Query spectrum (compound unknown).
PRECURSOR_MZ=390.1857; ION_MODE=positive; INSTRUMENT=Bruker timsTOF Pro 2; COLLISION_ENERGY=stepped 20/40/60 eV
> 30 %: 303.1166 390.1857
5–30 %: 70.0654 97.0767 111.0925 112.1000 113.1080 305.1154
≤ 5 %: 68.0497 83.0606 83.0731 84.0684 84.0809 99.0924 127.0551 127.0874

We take [M+H]+, so the intact neutral weighs 390.1857 - 1.0073 = 389.1784 Da.
Formula: C20H27N3O3S, +2.9 ppm, RDBE 9 (one of 88 candidates at 10 ppm).
Working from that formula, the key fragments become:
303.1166 C16H19N2O2S+, loss of C4H9NO
113.1080 C6H13N2+, loss of C14H15NO3S
112.1000 C6H12N2+, loss of C14H16NO3S
111.0925 C6H11N2+, loss of C14H17NO3S
97.0767 C5H9N2+, loss of C15H19NO3S
This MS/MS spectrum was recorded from CCCNC(=O)C(C)N1CCN(S(=O)(=O)c2ccc3ccccc3c2)CC1, which has the formula C20H27N3O3S.
